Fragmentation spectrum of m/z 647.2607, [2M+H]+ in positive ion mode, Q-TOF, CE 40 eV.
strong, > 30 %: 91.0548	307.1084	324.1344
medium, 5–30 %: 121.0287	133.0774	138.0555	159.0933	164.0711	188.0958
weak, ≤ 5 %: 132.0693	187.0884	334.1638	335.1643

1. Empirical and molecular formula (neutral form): C18H17N3O3
2. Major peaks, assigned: 324.1344 C18H18N3O3+; 307.1084 C18H15N2O3+; 164.0711 C9H10NO2+; 159.0933 C10H11N2+; 138.0555 C7H8NO2+; 133.0774 C8H9N2+; 121.0287 C7H5O2+; 91.0548 C7H7+
3. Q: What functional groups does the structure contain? amide; benzene ring
4. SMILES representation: CC(Oc1ccc(C(N)=O)cc1)c1nc(Cc2ccccc2)no1
